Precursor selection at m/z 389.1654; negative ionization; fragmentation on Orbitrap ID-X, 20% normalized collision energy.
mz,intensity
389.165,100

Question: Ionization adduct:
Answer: [M-H]-
Question: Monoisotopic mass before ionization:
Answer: 390.1726
Question: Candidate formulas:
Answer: C19H26N4O3S (+0.3 ppm), C15H31FO8S (+0.8 ppm), C13H29Cl2FN6O2 (+3.5 ppm), C16H24F6N2O2 (-3.9 ppm), C19H29ClF2N2S (+4.8 ppm); 53 CHNOPSFCl formulas within 5 ppm
Question: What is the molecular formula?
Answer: C19H26N4O3S
Question: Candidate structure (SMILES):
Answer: CCNS(=O)(=O)c1ccc(C)c(C(=O)N2CCCCC2c2ccnn2C)c1
